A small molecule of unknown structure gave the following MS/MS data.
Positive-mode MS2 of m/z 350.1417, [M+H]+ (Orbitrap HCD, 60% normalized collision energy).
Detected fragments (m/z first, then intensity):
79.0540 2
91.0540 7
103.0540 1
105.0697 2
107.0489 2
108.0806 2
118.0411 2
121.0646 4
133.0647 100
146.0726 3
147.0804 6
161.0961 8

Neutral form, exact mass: 349.1348
If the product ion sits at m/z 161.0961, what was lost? C7H11NO3S
Proposed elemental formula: C18H23NO4S
Which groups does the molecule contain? amide; methoxy; benzene ring; pyrrolidine
Compound: rac-(3aR,6aR)-5-[1-(4-methoxyphenyl)cyclobutanecarbonyl]-hexahydro-2H-1lambda6-thieno[2,3-c]pyrrole-1,1-dione
Candidate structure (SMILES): COc1ccc(C2(C(=O)N3CC4CCS(=O)(=O)C4C3)CCC2)cc1
